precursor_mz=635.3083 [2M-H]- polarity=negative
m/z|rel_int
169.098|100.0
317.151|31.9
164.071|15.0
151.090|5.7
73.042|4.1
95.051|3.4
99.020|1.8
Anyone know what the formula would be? C17H22N2O4
Note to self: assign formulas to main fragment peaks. 317.151 C17H21N2O4-; 169.098 C8H13N2O2-; 164.071 C9H10NO2-; 151.090 C8H11N2O-; 95.051 C6H7O-; 73.042 C2H5N2O-
Which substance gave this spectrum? 3-[2-(2-oxoazepan-1-yl)acetamido]-3-phenylpropanoic acid
Report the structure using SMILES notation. O=C(O)CC(NC(=O)CN1CCCCCC1=O)c1ccccc1
Which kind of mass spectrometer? Bruker timsTOF Pro 2
Which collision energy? 60 eV
CCS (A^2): 242.7
